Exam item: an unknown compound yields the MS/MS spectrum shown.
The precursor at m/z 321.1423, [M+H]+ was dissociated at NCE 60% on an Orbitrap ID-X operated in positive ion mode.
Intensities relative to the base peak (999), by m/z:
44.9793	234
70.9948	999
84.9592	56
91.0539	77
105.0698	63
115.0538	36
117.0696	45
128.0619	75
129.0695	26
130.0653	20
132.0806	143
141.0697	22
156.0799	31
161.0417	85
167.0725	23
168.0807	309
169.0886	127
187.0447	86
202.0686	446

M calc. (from [M+H]+): 321.1423 - 1.0073 = 320.1350 Da
formula_candidates=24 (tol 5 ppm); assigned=C17H21FN2OS; error=-2.6 ppm; rdbe=8
Main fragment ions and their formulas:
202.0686 C12H12NS+, loss of C5H10FNO
187.0447 C11H9NS+, loss of C6H13FNO
105.0698 C8H9+, loss of C9H13FN2OS
91.0539 C7H7+, loss of C10H15FN2OS; benzyl/tropylium
Q: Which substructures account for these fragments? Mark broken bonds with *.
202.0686 *Cc1csc(CCc2ccccc2)n1
187.0447 *c1csc(CCc2ccccc2)n1
105.0698 *CCc1ccccc1
91.0539 *Cc1ccccc1
Assigned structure OCC1CC(F)CN1Cc1csc(CCc2ccccc2)n1; molecular formula C17H21FN2OS.
